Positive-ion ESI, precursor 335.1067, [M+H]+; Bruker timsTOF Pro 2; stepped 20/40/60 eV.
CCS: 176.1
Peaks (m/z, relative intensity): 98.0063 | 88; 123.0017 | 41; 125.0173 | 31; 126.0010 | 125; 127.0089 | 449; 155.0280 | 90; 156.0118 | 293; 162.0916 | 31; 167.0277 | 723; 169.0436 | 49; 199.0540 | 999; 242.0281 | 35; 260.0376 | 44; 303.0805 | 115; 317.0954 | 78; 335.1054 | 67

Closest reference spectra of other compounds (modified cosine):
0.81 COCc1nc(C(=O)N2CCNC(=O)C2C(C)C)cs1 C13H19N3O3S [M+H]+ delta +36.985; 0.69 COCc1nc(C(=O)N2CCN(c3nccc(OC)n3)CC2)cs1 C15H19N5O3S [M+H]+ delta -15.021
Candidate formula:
C16H18N2O4S
Which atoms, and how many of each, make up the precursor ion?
C16H19N2O4S+
Note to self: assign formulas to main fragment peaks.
303.0805 C15H15N2O3S+, 167.0277 C7H7N2OS+, 156.0118 C6H6NO2S+, 127.0089 C5H5NOS+, 126.0010 C5H4NOS+
Structure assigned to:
{4-[2-(methoxymethyl)-1,3-thiazole-4-carbonyl]-2,3,4,5-tetrahydro-1,4-benzoxazepin-5-yl}methanol
Proposed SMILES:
COCc1nc(C(=O)N2CCOc3ccccc3C2CO)cs1
